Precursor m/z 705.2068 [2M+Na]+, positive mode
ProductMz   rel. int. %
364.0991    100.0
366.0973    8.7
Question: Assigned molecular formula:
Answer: C19H19NO3S
Question: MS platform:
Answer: Bruker timsTOF Pro 2
Question: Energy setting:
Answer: 20 eV
Question: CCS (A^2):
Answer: 246.3
